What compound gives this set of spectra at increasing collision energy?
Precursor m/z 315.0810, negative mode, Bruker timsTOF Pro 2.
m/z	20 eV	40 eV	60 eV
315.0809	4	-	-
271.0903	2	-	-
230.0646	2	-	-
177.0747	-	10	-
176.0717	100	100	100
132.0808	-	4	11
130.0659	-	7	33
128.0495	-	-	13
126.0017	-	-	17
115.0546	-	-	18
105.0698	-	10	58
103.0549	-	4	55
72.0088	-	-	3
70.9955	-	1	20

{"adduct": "[M-H]-", "formula": "C16H16N2O3S", "smiles": "Cc1nc(CC(=O)N2Cc3ccccc3CC2C(=O)O)cs1"}
